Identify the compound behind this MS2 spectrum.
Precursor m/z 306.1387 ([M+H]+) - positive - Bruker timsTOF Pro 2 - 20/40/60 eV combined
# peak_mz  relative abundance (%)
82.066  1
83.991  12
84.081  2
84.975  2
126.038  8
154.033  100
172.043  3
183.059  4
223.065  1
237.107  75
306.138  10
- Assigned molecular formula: C14H19N5OS
- Enter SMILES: CC(C)c1nc(C(=O)N2CCCC(n3cncn3)C2)cs1
